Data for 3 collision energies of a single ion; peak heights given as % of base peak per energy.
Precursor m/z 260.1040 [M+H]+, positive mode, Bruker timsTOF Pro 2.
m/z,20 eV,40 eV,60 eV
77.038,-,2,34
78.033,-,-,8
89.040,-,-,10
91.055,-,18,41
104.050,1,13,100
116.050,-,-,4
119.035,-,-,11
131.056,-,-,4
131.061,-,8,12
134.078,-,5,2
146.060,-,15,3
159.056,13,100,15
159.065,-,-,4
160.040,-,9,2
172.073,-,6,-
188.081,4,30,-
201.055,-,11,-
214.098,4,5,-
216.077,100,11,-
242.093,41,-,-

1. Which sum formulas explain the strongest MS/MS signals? 242.093 C13H12N3O2+; 216.077 C11H10N3O2+; 159.056 C9H7N2O+; 131.061 C8H7N2+; 91.055 C7H7+; 77.038 C6H5+
2. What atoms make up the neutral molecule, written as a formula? C13H13N3O3
3. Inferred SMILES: Cc1ccc(-c2noc(C3NC(=O)OC3C)n2)cc1
